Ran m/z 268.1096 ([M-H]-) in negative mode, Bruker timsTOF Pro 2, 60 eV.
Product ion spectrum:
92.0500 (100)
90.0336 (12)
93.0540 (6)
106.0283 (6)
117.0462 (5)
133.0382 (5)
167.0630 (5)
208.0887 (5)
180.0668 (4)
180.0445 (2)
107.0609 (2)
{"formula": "C15H15N3O2", "rdbe": "10", "groups": "amide; benzene ring; pyridine", "name": "3-acetamido-N-(3-methylpyridin-2-yl)benzamide", "smiles": "N(C(C)=O)c1cccc(C(=O)Nc2ncccc2C)c1"}
